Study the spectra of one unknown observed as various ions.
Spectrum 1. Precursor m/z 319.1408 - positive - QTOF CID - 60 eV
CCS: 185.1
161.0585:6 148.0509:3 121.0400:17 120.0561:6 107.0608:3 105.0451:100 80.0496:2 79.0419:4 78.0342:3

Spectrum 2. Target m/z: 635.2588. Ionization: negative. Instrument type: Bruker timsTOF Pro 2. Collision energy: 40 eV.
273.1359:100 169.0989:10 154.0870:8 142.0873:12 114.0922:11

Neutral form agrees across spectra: 318.1335 from 319.1408 as [M+H]+, 318.1330 from 635.2588 as [2M-H]-.
1. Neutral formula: C15H18N4O4
2. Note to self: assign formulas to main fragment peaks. from the [M+H]+ precursor, 148.0509 C7H6N3O+; 120.0561 C6H6N3+; 79.0419 C5H5N+; 78.0342 C5H4N+
3. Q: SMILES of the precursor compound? CC(C)(C)C(C(=O)O)C(=O)NCc1nc(-c2ccncc2)no1
